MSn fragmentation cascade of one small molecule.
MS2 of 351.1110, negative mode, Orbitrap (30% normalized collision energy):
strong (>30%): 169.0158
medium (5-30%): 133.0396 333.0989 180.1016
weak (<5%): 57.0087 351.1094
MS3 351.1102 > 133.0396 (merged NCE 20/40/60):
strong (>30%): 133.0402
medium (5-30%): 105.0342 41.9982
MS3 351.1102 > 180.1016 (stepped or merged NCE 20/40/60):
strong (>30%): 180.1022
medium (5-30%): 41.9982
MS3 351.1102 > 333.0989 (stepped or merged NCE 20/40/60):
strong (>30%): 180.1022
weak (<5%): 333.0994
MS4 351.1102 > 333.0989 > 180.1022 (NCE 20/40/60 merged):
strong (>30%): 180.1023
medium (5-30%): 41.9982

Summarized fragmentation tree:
C17H20ClN2O4- -(C7H6ClNO2)-> C10H14NO2-
C17H20ClN2O4- -(H2O)-> C17H18ClN2O3- -(C7H4ClNO)-> C10H14NO2-
adduct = [M-H]-
formula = C17H21ClN2O4
smiles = CC1(C(=O)O)CCC(C(=O)NNC(=O)c2ccccc2Cl)C1(C)C
name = 3-{[2-(2-chlorobenzoyl)hydrazino]carbonyl}-1,2,2-trimethylcyclopentanecarboxylic acid
